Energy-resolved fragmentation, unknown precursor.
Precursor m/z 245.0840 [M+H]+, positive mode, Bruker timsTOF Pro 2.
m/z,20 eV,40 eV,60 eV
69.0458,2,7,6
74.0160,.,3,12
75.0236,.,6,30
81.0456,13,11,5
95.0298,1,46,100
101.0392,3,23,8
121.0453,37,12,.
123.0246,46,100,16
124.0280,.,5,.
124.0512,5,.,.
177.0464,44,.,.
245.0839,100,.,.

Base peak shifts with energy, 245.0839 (C12H10FN4O+) first, then 95.0298 (C6H4F+) at the top of the ramp.
Which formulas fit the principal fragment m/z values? 177.0464 C9H6FN2O+; 95.0298 C6H4F+. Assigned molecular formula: C12H9FN4O. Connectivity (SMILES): Fc1cccc(-c2nnc(Cn3ccnc3)o2)c1.
